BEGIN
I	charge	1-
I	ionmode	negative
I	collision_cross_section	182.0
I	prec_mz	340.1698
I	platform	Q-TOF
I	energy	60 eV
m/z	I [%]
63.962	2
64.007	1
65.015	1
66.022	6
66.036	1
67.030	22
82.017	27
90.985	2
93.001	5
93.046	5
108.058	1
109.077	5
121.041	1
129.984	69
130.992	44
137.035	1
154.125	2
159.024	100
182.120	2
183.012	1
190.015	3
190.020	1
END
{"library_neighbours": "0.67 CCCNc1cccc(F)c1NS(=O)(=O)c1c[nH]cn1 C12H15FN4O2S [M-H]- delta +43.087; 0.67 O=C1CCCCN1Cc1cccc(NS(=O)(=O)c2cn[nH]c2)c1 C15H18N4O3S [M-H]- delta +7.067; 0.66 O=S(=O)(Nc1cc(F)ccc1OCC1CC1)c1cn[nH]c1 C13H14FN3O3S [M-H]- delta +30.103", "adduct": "[M-H]-", "neutral_mass": "341.1773", "formula": "C16H27N3O3S", "smiles": "CC1CCCCC1NC(=O)C(C)S(=O)(=O)c1nccn1C(C)C"}
